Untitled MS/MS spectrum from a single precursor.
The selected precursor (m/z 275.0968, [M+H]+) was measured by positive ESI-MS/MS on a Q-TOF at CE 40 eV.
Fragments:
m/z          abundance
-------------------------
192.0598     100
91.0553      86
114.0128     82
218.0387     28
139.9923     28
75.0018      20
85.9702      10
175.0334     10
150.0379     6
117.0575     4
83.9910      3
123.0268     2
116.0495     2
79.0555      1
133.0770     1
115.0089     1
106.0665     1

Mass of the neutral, [M+H]+ basis: 275.0968 - 1.0073 = 274.0895 Da
Searched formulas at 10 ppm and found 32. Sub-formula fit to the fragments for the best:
C10H15FN4O2S -1.6 ppm, 90%
C13H14N4OS +2.5 ppm, 99%
C12H16ClFN2O2 +4.0 ppm, 89%
C11H16FN2O3P +4.6 ppm, 89%
C10H12F2N4O3 +6.5 ppm, 84%
Fragments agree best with C13H14N4OS, which has 9 rings plus double bonds and a +2.5 ppm error.
What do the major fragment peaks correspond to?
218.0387 C10H8N3OS+, loss of C3H7N
192.0598 C9H10N3S+, loss of C4H5NO
175.0334 C9H7N2S+, loss of C4H8N2O
139.9923 C4H2N3OS+, loss of C9H13N
114.0128 C3H4N3S+, loss of C10H11NO
91.0553 C7H7+, loss of C6H8N4OS; benzyl/tropylium
Fragment-to-structure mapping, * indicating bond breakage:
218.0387 *C(=O)Nc1nnc(Cc2ccccc2)s1
192.0598 *Nc1nnc(Cc2ccccc2)s1
175.0334 *c1nnc(Cc2ccccc2)s1
139.9923 *Cc1nnc(NC(*)=O)s1
What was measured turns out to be O=C(Nc1nnc(Cc2ccccc2)s1)NC1CC1, i.e. C13H14N4OS.
Alternative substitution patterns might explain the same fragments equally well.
